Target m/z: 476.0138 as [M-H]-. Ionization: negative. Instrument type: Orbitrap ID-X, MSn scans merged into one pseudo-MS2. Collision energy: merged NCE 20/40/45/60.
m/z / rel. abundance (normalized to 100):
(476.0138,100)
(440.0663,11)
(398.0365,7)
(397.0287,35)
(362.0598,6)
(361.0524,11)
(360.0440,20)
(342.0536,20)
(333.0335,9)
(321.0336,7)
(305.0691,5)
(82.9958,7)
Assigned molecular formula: C20H14Cl2FN5O2S. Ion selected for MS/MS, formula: C20H13Cl2FN5O2S-. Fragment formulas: 398.0365 C19H11Cl2FN5-, 362.0598 C19H10ClFN5-, 342.0536 C19H9ClN5-. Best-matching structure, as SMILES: CS(=O)(=O)Nc1cc(-c2ccc3ncnc(Nc4ccc(F)c(Cl)c4)c3c2)cnc1Cl.
